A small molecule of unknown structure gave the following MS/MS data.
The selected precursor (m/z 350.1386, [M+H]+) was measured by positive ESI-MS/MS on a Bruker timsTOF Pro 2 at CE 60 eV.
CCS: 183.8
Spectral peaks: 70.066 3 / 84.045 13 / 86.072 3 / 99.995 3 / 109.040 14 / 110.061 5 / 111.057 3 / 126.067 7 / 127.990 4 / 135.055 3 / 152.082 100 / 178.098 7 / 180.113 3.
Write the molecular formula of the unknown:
C16H20ClN5O2
Give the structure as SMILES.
CCOc1cc(C)nc(N2CCN(C(=O)c3cc(Cl)c[nH]3)CC2)n1
